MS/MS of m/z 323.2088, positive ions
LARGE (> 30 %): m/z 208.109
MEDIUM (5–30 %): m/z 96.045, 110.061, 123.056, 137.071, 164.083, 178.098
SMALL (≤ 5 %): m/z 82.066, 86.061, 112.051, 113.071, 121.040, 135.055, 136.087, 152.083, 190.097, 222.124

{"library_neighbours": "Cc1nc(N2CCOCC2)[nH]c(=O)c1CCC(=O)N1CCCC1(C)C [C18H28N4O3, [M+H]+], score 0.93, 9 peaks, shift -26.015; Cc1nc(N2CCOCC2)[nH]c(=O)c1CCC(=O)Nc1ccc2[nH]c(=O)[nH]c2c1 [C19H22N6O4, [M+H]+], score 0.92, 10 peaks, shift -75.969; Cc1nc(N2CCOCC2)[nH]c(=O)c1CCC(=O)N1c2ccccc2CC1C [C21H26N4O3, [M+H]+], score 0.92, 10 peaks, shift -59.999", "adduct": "[M+H]+", "candidate_formulas": "C16H26N4O3 (+3.2 ppm), C15H30O7 (+7.4 ppm), C9H23FN10O2 (+8.0 ppm), C16H29ClF2N2 (+8.7 ppm); 17 CHNOPSFCl formulas within 10 ppm", "formula": "C16H26N4O3", "precursor_ion": "C16H27N4O3+", "fragments": "208.109 C10H14N3O2+; 164.083 C8H10N3O+; 96.045 C5H6NO+", "smiles": "Cc1nc(N2CCOCC2)[nH]c(=O)c1CCC(=O)NCC(C)C", "instrument": "Bruker timsTOF Pro 2", "collision_energy": "60 eV"}
